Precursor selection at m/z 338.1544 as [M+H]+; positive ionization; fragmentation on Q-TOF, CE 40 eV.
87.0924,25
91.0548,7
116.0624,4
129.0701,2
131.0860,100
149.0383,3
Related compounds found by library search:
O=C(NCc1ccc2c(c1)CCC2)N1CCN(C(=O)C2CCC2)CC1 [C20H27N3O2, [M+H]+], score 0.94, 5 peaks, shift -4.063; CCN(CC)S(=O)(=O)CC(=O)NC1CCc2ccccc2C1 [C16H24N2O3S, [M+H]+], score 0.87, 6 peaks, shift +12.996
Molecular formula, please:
C16H23N3O3S
Putative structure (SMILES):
CNS(=O)(=O)N1CCN(C(=O)Cc2ccc3c(c2)CCC3)CC1
So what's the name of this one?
4-[2-(2,3-dihydro-1H-inden-5-yl)acetyl]-N-methylpiperazine-1-sulfonamide
